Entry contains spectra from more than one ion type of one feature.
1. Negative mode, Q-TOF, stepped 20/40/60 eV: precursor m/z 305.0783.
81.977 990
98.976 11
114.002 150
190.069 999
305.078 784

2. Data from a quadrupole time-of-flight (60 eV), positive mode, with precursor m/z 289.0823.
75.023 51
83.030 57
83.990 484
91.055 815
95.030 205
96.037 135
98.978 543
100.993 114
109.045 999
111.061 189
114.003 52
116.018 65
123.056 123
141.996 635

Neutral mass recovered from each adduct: 306.0856 from 305.0783 as [M-H]-, 306.0856 from 289.0823 as [M+H-H2O]+.
Q: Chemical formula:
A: C12H16F2N2O3S
Q: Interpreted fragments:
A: from the [M+H-H2O]+ precursor, 141.996 C5H4NO2S+, 109.045 C7H6F+, 98.978 C3HNOS+, 96.037 C6H5F+, 83.990 C3H2NS+
Q: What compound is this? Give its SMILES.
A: COc1cc(C(=O)NCC2(O)CCC(F)(F)CC2)sn1
